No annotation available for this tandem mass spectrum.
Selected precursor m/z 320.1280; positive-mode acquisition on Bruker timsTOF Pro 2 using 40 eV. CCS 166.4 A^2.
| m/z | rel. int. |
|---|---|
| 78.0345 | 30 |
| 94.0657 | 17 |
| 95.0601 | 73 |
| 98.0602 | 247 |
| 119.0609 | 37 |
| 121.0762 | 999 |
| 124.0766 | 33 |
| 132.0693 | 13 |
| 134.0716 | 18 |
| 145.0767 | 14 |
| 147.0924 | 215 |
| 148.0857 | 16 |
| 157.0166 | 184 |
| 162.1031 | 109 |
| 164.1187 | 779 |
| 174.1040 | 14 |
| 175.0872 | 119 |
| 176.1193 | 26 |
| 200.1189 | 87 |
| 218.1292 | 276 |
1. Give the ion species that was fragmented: [M+H]+
2. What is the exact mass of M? 319.1200
3. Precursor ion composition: C15H19ClN5O+
4. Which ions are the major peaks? 218.1292 C12H16N3O+; 164.1187 C9H14N3+; 121.0762 C7H9N2+
5. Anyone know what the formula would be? C15H18ClN5O
6. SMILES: O=C(CCn1cc(Cl)cn1)N1CCN(c2ccccn2)CC1
